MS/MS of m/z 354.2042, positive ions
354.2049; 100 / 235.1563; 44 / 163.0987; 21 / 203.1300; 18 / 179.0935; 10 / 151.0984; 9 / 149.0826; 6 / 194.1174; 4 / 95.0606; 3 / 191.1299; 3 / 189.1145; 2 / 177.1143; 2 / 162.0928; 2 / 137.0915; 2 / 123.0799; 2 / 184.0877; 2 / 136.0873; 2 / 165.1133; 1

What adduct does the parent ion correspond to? [M+H]+. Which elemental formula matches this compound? C18H23N7O. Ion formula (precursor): C18H24N7O+. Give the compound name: 5-({[(2R,4R)-1-[6-(dimethylamino)pyrimidin-4-yl]-4-methoxypyrrolidin-2-yl]methyl}amino)pyridine-2-carbonitrile. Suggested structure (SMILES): COC1CC(CNc2ccc(C#N)nc2)N(c2cc(N(C)C)ncn2)C1. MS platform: Bruker timsTOF Pro 2. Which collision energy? 20/40/60 eV combined. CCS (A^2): 175.5.
